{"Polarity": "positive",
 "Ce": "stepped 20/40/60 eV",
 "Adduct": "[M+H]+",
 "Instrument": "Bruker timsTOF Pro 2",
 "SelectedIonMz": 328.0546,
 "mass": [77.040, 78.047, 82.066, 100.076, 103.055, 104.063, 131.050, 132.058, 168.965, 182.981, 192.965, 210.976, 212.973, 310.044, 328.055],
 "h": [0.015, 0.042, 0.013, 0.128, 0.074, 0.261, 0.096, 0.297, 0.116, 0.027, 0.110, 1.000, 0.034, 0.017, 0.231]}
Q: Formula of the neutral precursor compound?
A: C14H18BrNO3
Q: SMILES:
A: CCc1ccc(Br)cc1C(=O)N1CC(O)CC(O)C1
